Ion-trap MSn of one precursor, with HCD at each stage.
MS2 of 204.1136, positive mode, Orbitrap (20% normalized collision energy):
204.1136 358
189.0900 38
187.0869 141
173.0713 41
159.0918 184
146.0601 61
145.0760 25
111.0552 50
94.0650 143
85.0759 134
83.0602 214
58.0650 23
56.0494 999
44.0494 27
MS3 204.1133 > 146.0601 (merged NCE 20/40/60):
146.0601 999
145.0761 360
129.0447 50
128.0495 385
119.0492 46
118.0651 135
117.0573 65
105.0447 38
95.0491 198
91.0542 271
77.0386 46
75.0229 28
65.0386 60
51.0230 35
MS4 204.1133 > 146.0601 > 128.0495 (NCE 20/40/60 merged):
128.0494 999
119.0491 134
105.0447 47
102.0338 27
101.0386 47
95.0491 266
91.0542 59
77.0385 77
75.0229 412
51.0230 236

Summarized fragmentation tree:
C11H14N3O+ -(C2H6N2)-> C9H8NO+ -(H2O)-> C9H6N+
- What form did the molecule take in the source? [M+H]+
- Which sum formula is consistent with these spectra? C11H13N3O
- What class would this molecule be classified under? Organoheterocyclic compounds > Azoles > Pyrazoles
- Give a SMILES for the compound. Cc1c(N)c(=O)n(-c2ccccc2)n1C
- What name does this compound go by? 4-Aminoantipyrine
